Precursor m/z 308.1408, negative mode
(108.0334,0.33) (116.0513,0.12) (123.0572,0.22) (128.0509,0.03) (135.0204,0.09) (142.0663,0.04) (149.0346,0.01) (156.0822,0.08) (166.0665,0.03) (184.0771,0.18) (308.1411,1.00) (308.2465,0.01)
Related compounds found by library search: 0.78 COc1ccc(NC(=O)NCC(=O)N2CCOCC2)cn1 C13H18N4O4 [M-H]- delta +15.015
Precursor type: [M-H]-
Neutral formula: C18H19N3O2
Identify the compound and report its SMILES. c1(=O)ccc(NC(=O)CCCc2c[nH]c3ccccc23)cn1C
Instrument: Bruker timsTOF Pro 2
Which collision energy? stepped 20/40/60 eV
CCS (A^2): 170.7
